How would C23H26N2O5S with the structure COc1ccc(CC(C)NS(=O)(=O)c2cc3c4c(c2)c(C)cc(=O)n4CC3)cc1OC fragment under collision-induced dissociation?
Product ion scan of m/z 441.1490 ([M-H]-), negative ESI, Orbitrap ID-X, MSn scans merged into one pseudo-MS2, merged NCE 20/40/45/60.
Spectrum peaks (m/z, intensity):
- 30-100%: 93.034, 121.029, 136.052, 184.076, 248.037, 263.048, 289.064, 441.146
- 5-30%: 63.962, 64.970, 79.981, 183.068
